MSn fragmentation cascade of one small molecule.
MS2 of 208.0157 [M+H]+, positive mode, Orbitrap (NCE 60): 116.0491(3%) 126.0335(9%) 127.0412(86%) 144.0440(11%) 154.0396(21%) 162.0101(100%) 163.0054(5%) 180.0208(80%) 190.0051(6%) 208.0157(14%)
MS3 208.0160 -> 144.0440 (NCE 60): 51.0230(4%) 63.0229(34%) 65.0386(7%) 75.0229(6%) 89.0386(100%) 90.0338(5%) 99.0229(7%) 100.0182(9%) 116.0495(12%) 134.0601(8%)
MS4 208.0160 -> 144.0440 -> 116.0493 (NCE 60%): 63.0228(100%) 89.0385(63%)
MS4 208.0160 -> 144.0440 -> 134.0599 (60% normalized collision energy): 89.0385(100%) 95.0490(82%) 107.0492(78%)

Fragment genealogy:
C10H7ClNO2+ -(CHClO)-> C9H6NO+ -(CO)-> C8H6N+
Identify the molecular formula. C10H6ClNO2
SMILES: O=C(O)c1cc(Cl)cc2cccnc12
Known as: 6-chloroquinoline-8-carboxylic acid
